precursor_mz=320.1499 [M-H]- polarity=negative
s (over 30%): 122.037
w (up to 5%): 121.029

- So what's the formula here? C17H23NO5
- Structural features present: carboxylic acid; amide; methoxy; benzene ring; pyrrolidine
- What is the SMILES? COc1cc(C)ccc1OCCC(=O)N1CCC(C)(C(=O)O)C1
- Which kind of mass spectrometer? Bruker timsTOF Pro 2
- Energy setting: 60 eV
- CCS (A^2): 251.8
